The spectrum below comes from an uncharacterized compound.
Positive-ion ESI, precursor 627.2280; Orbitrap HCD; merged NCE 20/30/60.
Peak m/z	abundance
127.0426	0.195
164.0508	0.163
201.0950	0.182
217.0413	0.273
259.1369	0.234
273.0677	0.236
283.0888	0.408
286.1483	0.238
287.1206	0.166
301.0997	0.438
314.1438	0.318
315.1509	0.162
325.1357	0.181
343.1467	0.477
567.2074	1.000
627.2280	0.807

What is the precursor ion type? [M+H]+. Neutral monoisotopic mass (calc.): 626.2188. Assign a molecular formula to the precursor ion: C31H33F2N4O8+. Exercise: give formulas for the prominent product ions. 567.2074 C29H29F2N4O6+; 164.0508 C9H7FNO+. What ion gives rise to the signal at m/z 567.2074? C29H29F2N4O6+. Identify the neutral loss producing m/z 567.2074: C2H4O2. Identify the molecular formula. C31H32F2N4O8. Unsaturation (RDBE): 17. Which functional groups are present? carboxylic acid, amide, alcohol, aniline nitrogen, carbamate, benzene ring, pyridine. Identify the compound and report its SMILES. O=c1c(C(=O)O)cn(C2CC2)c2cc(N3CCC(O)(COc4ccc(N5CC(CNC(C)=O)OC5=O)cc4F)CC3)c(F)cc12.
